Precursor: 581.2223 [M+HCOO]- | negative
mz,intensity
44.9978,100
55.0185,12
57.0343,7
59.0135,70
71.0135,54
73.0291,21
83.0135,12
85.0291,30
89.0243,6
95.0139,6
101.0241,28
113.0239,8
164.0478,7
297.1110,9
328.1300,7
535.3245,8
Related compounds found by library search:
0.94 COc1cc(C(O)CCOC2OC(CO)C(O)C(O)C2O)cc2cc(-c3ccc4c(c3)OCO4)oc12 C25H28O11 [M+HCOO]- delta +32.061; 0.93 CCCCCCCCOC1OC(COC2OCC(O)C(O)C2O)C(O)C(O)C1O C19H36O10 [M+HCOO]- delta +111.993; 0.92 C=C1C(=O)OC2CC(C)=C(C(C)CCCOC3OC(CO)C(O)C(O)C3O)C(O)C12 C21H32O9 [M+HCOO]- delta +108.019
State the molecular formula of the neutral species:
C27H36O11
Which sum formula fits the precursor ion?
C28H37O13-
What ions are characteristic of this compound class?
113.0239 = hexuronic-acid or hexose ring fragment; 59.0135 = acetate or sugar cross-ring ion
So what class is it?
Phenylpropanoids and polyketides > 2-arylbenzofuran flavonoids
Connectivity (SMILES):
COc1ccc(C2Oc3c(OC)cc(CCCO)cc3C2COC2OC(CO)C(O)C(O)C2O)cc1OC
Identified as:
[2-(3,4-Dimethoxyphenyl)-5-(3-hydroxypropyl)-7-methoxy-2,3-dihydro-1-benzofuran-3-yl]methyl hexopyranoside
MS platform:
Orbitrap ID-X
Which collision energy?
NCE 60
